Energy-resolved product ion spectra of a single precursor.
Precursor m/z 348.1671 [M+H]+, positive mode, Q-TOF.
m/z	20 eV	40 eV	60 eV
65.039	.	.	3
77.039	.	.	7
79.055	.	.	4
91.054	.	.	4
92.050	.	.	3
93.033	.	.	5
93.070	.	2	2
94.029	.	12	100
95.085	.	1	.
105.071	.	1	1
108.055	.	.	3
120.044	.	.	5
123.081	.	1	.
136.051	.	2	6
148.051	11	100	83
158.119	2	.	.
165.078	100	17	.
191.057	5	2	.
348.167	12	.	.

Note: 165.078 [C7H9N4O+] is the top peak at low CE, replaced by 94.029 [C5H4NO+] once the energy is high.
What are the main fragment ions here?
165.078 C7H9N4O+; 148.051 C7H6N3O+; 94.029 C5H4NO+
Best-fit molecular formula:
C16H21N5O4
Known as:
rac-1-{[3-(furan-2-yl)-1H-1,2,4-triazol-5-yl]methyl}-3-[(1R,3R)-3-hydroxy-7-oxaspiro[3.5]nonan-1-yl]urea
Structure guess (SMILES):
c1(-c2ccco2)n[nH]c(CNC(=O)NC2CC(O)C23CCOCC3)n1
